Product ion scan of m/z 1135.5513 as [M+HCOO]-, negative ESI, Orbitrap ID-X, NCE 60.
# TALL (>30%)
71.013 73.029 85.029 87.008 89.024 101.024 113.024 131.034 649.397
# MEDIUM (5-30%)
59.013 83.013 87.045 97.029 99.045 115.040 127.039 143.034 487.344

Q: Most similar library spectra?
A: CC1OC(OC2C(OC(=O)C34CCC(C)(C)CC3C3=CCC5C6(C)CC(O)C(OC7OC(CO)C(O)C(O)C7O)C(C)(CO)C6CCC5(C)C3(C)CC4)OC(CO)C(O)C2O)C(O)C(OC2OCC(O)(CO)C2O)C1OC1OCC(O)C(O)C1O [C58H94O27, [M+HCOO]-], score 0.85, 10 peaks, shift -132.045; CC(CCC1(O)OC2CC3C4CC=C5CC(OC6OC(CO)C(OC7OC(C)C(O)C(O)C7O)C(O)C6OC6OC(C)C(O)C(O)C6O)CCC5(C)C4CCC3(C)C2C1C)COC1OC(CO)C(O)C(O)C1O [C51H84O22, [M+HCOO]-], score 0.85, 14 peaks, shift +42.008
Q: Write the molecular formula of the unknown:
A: C53H86O23
Q: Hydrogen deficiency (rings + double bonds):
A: 11
Q: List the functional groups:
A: ester; alcohol; glycoside
Q: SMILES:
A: CC1OC(OC2C(OC(=O)C34CCC(C)(C)CC3C3=CCC5C6(C)CC(O)C(OC7OC(CO)C(O)C(O)C7O)C(C)(CO)C6CCC5(C)C3(C)CC4)OC(CO)C(O)C2O)C(O)C(O)C1OC1OCC(O)C(O)C1O
Q: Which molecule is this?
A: Polygalasaponin F
Q: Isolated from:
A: Polygala japonica
